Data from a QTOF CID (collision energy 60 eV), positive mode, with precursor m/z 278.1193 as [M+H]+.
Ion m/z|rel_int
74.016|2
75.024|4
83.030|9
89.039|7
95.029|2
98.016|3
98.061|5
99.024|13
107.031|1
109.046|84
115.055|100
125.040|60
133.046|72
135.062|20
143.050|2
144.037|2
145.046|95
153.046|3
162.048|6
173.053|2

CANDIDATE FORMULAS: C12H17F2NO4 (-2.0 ppm), C15H16FNO3 (+2.2 ppm), C10H20ClN5S (-2.8 ppm), C10H16F5NO2 (+6.9 ppm), C12H20FNO3S (-10.0 ppm); 22 CHNOPSFCl formulas within 10 ppm
FORMULA: C15H16FNO3
DIAGNOSTIC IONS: 109.046 = fluorobenzyl
NAME: 1-[2-(3-fluorophenyl)cyclopropanecarbonyl]pyrrolidine-3-carboxylic acid
SMILES: O=C(O)C1CCN(C(=O)C2CC2c2cccc(F)c2)C1
